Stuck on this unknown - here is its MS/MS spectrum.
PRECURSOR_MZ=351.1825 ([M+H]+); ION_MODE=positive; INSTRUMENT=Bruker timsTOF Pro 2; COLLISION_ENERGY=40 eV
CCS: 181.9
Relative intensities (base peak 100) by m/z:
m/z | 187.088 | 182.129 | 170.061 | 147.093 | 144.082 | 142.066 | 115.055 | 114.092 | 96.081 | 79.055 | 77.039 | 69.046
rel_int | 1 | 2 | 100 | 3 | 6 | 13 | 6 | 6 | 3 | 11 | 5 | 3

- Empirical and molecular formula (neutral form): C20H22N4O2
- What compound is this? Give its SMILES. O=C(NC1CC(Cn2cccn2)CC1O)c1c[nH]cc1-c1ccccc1
- Record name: rac-N-[(1R,2R)-2-hydroxy-4-[(1H-pyrazol-1-yl)methyl]cyclopentyl]-4-phenyl-1H-pyrrole-3-carboxamide
